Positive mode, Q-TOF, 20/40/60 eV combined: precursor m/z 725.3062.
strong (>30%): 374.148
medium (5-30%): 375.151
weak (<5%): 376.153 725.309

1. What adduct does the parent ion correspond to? [2M+Na]+
2. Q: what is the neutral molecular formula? C20H21N3O3
3. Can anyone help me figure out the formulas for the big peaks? 374.148 C20H21N3NaO3+
4. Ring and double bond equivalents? 12
